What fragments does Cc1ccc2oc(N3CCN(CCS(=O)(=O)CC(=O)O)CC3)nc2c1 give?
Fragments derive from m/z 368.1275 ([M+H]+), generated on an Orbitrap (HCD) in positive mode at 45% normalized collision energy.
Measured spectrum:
INTERMEDIATE: 70.065 [C4H8N+], 80.049 [C5H6N+], 84.068 [C4H8N2+], 96.080 [C6H10N+], 134.060 [C8H8NO+], 148.063 [C8H8N2O+], 150.058 [C5H12NO2S+], 161.071 [C9H9N2O+], 176.074 [C7H14NO2S+], 176.094 [C10H12N2O+], 201.102 [C12H13N2O+], 230.129 [C13H16N3O+], 324.138 [C15H22N3O3S+]
DOMINANT: 82.065 [C5H8N+], 149.071 [C8H9N2O+], 175.086 [C10H11N2O+]
